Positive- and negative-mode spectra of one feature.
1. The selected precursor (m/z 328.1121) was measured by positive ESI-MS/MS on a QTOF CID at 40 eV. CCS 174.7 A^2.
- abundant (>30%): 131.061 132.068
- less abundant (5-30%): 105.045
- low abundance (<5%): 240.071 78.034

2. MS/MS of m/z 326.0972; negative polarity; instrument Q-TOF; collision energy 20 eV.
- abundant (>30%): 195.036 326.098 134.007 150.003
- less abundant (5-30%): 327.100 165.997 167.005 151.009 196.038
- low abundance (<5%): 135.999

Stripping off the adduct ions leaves 327.1048 from 328.1121 as [M+H]+, 327.1045 from 326.0972 as [M-H]-.
1. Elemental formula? C17H17N3O2S
2. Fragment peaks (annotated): from the [M-H]- precursor, 195.036 C9H9NO2S-; 167.005 C7H5NO2S-; 165.997 C7H4NO2S-; 150.003 C7H4NOS-; 134.007 C7H4NS-
3. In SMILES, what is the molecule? O(CC)NC(=O)c1ccc(SCc2cn3ccccc3n2)cc1
